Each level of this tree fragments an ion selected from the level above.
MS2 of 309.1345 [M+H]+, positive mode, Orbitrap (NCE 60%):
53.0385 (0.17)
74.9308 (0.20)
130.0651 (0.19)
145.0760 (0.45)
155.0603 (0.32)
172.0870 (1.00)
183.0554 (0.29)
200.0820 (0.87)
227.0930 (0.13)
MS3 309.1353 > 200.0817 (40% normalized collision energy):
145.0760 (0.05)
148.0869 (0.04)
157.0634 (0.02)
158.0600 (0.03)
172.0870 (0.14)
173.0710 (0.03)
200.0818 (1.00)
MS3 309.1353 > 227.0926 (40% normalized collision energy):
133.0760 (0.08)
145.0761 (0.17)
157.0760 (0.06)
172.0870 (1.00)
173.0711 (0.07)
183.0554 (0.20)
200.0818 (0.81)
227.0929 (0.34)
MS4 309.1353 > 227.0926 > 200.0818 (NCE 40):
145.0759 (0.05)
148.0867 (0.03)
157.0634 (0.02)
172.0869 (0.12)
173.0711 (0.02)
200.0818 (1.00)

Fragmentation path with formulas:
C17H17N4O2+ -(C5H6O)-> C12H11N4O+ -(CHN)-> C11H10N3O+
Q: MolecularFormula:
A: C17H16N4O2
Q: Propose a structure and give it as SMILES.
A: COCC#CCn1cnc2c(cnn2-c2ccc(C)cc2)c1=O
